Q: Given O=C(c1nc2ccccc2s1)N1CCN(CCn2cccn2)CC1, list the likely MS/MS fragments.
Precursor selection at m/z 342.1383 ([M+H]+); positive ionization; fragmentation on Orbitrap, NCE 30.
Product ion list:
low, up to 5%: 70.0651, 112.0995, 162.0373, 180.0115 | mid, 5 to 30%: 139.0866, 205.0431, 342.1381 | high, over 30%: 231.0587, 274.1007
